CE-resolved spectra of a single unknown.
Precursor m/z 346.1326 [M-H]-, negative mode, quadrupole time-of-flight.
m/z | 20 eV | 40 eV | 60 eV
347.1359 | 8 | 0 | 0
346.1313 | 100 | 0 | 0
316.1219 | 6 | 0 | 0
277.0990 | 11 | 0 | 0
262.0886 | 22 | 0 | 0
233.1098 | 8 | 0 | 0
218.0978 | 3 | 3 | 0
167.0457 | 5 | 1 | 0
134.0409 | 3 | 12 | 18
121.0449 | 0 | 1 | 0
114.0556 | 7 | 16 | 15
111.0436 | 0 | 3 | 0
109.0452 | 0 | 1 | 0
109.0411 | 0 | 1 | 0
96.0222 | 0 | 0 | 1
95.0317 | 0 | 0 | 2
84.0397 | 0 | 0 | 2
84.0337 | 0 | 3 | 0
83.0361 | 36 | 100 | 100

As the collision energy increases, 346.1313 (C16H17FN5O3-) gives way to 83.0361 (C2H3N4-) as the dominant ion.
1. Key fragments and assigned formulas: 262.0886 C14H13FNO3-, 134.0409 C8H5FN-, 114.0556 C5H8NO2-, 83.0361 C2H3N4-
2. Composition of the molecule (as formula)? C16H18FN5O3
3. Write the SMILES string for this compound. C1CN(C(=O)C(Cc2ccc(F)cc2)n2nnnc2C)CC1C(=O)O
